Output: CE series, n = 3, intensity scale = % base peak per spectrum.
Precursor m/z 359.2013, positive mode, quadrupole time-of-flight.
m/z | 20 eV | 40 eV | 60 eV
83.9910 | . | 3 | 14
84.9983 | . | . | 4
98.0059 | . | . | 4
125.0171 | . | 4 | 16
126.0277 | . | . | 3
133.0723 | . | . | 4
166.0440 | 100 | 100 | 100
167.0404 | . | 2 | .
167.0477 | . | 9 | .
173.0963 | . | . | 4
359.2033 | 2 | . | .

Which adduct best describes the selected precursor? [M+H]+. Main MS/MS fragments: 166.0440 C7H8N3S+. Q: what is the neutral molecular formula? C18H26N6S. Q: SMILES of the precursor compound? C1(c2c(C)n[nH]c2C)CCCCCN1Cc1c(C)nc2sc(C)nn12.
